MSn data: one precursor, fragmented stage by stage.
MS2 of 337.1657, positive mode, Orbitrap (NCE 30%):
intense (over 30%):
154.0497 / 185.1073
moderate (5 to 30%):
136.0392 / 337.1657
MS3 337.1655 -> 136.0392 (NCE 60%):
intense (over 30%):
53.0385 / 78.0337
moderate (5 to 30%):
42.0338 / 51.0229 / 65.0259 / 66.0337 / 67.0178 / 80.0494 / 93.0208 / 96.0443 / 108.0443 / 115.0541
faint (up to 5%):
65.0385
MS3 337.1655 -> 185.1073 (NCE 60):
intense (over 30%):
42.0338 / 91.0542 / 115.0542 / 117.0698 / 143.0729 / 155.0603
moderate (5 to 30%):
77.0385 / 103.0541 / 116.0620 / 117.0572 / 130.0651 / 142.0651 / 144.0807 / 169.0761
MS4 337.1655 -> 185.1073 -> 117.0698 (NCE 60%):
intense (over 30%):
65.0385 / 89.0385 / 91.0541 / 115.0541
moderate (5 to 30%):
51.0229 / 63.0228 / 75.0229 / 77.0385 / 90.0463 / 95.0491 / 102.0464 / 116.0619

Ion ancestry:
C19H21N4O2+ -(C12H15N3)-> C7H6NO2+
C19H21N4O2+ -(C7H8N2O2)-> C12H13N2+
Question: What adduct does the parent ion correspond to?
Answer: [M+H]+
Question: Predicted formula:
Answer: C19H20N4O2
Question: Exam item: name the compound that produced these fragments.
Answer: 1-methyl-N-{2-[4-(1-methyl-1H-pyrazol-4-yl)phenyl]ethyl}-2-oxo-1,2-dihydropyridine-3-carboxamide
Question: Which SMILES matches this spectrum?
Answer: c1nn(C)cc1-c1ccc(CCNC(=O)c2cccn(C)c2=O)cc1
